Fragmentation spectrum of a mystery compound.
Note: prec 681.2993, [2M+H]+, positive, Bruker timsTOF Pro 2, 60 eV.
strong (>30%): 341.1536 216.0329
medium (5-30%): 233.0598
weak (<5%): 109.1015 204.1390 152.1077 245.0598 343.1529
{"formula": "C16H24N2O4S", "smiles": "C1CN(C(=O)c2cc(S(=O)(=O)N(C)C)oc2C)C2CCCCC12"}
